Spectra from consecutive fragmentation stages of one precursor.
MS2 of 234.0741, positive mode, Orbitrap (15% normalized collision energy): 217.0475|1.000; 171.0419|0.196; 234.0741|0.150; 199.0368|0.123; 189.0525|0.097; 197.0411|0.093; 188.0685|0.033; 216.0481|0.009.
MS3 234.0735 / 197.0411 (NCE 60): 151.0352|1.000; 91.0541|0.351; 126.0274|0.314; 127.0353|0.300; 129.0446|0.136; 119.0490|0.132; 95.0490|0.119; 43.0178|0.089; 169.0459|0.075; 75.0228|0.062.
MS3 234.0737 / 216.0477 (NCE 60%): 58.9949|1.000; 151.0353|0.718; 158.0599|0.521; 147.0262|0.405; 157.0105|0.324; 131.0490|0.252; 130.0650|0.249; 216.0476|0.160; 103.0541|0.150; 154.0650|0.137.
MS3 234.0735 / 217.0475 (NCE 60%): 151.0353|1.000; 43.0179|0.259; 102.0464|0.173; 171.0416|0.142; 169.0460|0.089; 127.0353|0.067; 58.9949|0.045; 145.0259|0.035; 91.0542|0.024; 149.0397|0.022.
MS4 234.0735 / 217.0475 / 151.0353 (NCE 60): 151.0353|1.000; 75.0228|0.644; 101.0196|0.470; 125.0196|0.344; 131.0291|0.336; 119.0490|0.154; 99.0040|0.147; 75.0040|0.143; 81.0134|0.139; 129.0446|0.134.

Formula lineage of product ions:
C10H11F3NO2+, minus FH4N gives C10H7F2O2+
C10H11F3NO2+, minus H3N gives C10H8F3O2+, minus CH3FO2 gives C9H5F2+
Selected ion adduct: [M+H]+
What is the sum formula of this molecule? C10H10F3NO2
Molecular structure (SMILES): CC(N)(C(=O)O)c1cccc(C(F)(F)F)c1
